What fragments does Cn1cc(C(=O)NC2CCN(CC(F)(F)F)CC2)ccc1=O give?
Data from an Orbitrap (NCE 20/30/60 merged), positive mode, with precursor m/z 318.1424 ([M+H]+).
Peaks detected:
+, ≤ 5 %	68.0492; 80.0492; 153.0659; 164.0683; 166.0839
++, 5–30 %	95.0126; 108.0442; 219.1130; 318.1423
+++, > 30 %	136.0393
